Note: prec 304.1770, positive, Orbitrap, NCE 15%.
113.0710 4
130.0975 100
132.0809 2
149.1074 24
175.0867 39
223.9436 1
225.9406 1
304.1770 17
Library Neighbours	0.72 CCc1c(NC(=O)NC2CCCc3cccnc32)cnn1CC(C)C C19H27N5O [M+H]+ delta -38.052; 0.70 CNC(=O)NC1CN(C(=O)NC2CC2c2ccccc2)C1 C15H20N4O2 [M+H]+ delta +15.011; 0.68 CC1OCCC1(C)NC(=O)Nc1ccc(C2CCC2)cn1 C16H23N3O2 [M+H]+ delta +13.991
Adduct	[M+H]+
Neutral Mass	303.1695
Candidate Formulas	C7H23ClFN9O (-0.3 ppm), C15H21N5O2 (+0.7 ppm), C12H22FN5O3 (-3.1 ppm); 9 CHNOPSFCl formulas within 5 ppm
Formula	C15H21N5O2
Smiles	O=C(NCCN1CCNC1=O)NC1CCCc2cccnc21
